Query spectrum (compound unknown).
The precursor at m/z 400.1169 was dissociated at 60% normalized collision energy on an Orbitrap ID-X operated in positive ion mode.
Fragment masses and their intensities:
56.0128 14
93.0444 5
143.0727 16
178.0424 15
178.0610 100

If [M+H]+ is correct, the neutral compound is 400.1169 - 1.0073 = 399.1096 Da.
My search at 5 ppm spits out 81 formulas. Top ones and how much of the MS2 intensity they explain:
C18H18N5O4P 0.0 ppm, 100%
C19H18ClN5O3 -0.5 ppm, 100%
C17H14FN7O4 +1.2 ppm, 100%
C14H15F2N7O5 -1.6 ppm, 100%
Tie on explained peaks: C19H18ClN5O3 vs C18H18N5O4P. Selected C19H18ClN5O3 at -0.5 ppm, RDBE 13.
The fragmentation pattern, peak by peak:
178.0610 C8H8N3O2+, loss of C11H11ClN2O
178.0424 C10H9ClN+, loss of C9H10N4O3
143.0727 C10H9N+, loss of C9H10ClN4O3
56.0128 C2H2NO+, loss of C17H17ClN4O2
Fragments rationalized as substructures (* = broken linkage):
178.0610 *Cn1nc(C)c2c(C)onc2c1=O
178.0424 *CCc1c[nH]c2ccc(Cl)cc12
143.0727 *CCc1c[nH]c2ccc(*)cc12
Class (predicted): Indoles and derivatives / Indoles
Assigned: N-[2-(5-CHLORO-1H-INDOL-3-YL)ETHYL]-2-{3,4-DIMETHYL-7-OXO-6H,7H-[1,2]OXAZOLO[3,4-D]PYRIDAZIN-6-YL}ACETAMIDE / C19H18ClN5O3 / Cc1nn(CC(=O)NCCc2c[nH]c3ccc(Cl)cc23)c(=O)c2noc(C)c12
